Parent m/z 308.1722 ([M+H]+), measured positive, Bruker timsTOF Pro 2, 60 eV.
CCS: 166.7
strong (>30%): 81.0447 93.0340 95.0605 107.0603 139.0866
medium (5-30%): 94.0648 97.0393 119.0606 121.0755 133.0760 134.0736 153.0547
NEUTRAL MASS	307.1644
FORMULA	C14H21N5O3
SMILES	C(NC1CCOC1c1cnn(CCOC)c1)c1nonc1C
NAME	(2R,3S)-2-[1-(2-methoxyethyl)-1H-pyrazol-4-yl]-N-[(4-methyl-1,2,5-oxadiazol-3-yl)methyl]oxolan-3-amine
